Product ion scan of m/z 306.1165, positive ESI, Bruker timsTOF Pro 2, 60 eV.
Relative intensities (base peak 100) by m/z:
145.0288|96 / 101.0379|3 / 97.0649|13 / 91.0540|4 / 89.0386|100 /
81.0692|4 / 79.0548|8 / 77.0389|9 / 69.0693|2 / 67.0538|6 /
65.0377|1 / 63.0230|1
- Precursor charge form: [M+H]+
- Based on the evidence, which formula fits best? C16H19NO3S
- Which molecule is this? N-{[4-(methylsulfanyl)oxan-4-yl]methyl}-1-benzofuran-2-carboxamide
- Please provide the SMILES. C(=O)(NCC1(SC)CCOCC1)c1cc2ccccc2o1
